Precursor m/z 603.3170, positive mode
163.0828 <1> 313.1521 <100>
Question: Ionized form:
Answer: [2M+Na]+
Question: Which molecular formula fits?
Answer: C16H22N2O3
Question: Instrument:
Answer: Bruker timsTOF Pro 2
Question: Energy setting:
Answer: 60 eV
Question: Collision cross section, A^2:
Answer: 248.3
